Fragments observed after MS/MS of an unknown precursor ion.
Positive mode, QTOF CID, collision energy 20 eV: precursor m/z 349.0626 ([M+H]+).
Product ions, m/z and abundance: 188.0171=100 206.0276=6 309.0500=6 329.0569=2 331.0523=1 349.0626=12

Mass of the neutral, [M+H]+ basis: 349.0626 - 1.0073 = 348.0553 Da
Elemental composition C17H11F3N2OS (+2.6 ppm, RDBE 12), picked from 133 formulas within 10 ppm.
Main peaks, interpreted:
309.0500 C17H10FN2OS+, loss of F2H2
188.0171 C10H6NOS+, loss of C7H6F3N
The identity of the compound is O=C(Nc1ccccc1C(F)(F)F)c1csc(-c2ccccc2)n1, formula C17H11F3N2OS.
